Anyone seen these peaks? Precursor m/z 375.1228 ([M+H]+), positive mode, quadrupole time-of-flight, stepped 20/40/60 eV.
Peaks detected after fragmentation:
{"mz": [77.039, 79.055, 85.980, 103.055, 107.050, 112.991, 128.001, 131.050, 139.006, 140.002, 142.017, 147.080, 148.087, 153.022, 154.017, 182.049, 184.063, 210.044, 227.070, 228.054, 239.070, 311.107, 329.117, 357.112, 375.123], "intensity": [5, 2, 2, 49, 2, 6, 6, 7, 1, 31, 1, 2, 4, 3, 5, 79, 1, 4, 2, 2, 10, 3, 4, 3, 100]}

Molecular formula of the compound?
C18H19ClN4O3
Structure, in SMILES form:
O=C(NCC(C(=O)O)c1ccccc1)c1nc(N2CCCC2)ncc1Cl
